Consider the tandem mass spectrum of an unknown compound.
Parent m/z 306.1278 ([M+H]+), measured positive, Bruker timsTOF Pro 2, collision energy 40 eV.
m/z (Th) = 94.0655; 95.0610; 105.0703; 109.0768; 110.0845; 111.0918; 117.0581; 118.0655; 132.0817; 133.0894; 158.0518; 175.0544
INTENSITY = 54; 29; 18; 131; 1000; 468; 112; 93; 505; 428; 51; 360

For [M+H]+ the neutral molecule weighs 306.1278 - 1.0073 = 305.1205.
Mass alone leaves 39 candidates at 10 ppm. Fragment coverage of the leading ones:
C13H13F2N7 +1.6 ppm, 100%
C10H14F3N7O -2.2 ppm, 100%
C15H19N3O2S +2.4 ppm, 100%
Candidates C15H19N3O2S and C13H13F2N7 explain the spectrum equally; C15H19N3O2S is correct (+2.4 ppm, RDBE 8).
Reading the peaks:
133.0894 C9H11N+, loss of C6H9N2O2S
132.0817 C9H10N+, loss of C6H10N2O2S
118.0655 C8H8N+, loss of C7H12N2O2S
117.0581 C8H7N+, loss of C7H13N2O2S
111.0918 C6H11N2+, loss of C9H9NO2S
110.0845 C6H10N2+, loss of C9H10NO2S
109.0768 C6H9N2+, loss of C9H11NO2S
94.0655 C6H8N+, loss of C9H12N2O2S
Putative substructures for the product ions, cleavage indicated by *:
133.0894 *N1CCc2c(C)cccc21
132.0817 *N1CCc2c(C)cccc21
118.0655 *c1cccc2c1CCN2*
117.0581 *c1cccc2c1CCN2*
The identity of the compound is Cc1cccc2c1CCN2S(=O)(=O)c1c(C)nn(C)c1C, formula C15H19N3O2S.
